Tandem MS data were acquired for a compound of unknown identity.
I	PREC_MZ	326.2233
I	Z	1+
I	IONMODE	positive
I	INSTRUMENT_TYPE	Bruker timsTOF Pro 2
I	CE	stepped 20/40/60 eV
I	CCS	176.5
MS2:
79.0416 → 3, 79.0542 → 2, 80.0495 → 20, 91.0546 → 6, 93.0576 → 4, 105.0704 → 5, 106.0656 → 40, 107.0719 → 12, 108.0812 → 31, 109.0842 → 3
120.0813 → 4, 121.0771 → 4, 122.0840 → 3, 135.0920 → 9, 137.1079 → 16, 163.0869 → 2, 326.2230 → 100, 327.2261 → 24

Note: [M+H]+ assumed; M = 326.2233 - 1.0073 = 325.2160 Da.
Mass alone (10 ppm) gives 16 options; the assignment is C20H27N3O, error +1.9 ppm, RDBE 9.
Fragment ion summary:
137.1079 C8H13N2+, loss of C12H15NO
135.0920 C8H11N2+, loss of C12H17NO
120.0813 C8H10N+, loss of C12H18N2O
108.0812 C7H10N+, loss of C13H18N2O
106.0656 C7H8N+, loss of C13H20N2O
105.0704 C8H9+, loss of C12H19N3O
93.0576 C6H7N+, loss of C14H21N2O
91.0546 C7H7+, loss of C13H21N3O
80.0495 C5H6N+, loss of C15H22N2O
This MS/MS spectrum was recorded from CC(c1cccnc1)N(C)C(=O)NC(C)C(C)(C)c1ccccc1, which has the formula C20H27N3O.
